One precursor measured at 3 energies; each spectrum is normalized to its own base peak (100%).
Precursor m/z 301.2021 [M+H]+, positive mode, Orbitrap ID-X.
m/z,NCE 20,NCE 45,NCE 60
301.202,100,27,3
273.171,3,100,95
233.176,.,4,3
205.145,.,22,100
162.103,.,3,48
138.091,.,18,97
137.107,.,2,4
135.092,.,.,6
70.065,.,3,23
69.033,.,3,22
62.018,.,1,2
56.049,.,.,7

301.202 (C17H25N4O+) rules the low-energy spectrum, and 205.145 (C11H17N4+) rules the high-energy one.
Fragments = 273.171 C15H21N4O+; 205.145 C11H17N4+; 162.103 C9H12N3+; 138.091 C8H12NO+; 70.065 C4H8N+; 69.033 C4H5O+
Formula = C17H24N4O
Name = 4-cyclobutyl-6-(4-cyclopropanecarbonylpiperazin-1-yl)-2-methylpyrimidine
Smiles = Cc1nc(C2CCC2)cc(N2CCN(C(=O)C3CC3)CC2)n1
